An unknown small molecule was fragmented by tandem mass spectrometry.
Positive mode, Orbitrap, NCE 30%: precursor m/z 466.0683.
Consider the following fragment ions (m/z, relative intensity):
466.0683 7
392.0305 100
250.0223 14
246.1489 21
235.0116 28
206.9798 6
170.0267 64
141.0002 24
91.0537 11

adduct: [M+H]+
diagnostic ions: 91.0537 = benzyl/tropylium
formula: C21H24BrNO4S
smiles: CCOC(=O)C1(Cc2ccccc2Br)CCN(S(=O)(=O)c2ccccc2)CC1
